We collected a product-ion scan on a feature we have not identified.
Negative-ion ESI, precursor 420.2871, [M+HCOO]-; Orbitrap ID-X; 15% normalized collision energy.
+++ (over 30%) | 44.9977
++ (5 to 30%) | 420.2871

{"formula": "C22H37N3O2", "smiles": "O=C(NC1CCN(C2CCCCC2)CC1)NC1C2CCOC2C12CCCC2"}
